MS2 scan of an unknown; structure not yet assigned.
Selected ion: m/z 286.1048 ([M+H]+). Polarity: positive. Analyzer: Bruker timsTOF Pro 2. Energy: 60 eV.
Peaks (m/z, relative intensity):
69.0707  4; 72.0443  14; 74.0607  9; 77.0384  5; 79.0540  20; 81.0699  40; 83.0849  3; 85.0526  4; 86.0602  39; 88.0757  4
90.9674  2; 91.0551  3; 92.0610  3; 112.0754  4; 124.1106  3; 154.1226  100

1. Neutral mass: 285.0970
2. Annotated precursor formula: C12H20N3OS2+
3. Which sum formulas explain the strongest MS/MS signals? 154.1226 C9H16NO+; 86.0602 C4H8NO+; 81.0699 C6H9+; 79.0540 C6H7+; 72.0443 C3H6NO+
4. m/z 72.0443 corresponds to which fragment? C3H6NO+
5. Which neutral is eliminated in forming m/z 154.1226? C3H4N2S2
6. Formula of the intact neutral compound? C12H19N3OS2
7. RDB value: 5
8. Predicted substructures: tertiary amine, thioether, morpholine
9. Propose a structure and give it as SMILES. CSc1nnc(CN2CCOC3CCCCC32)s1
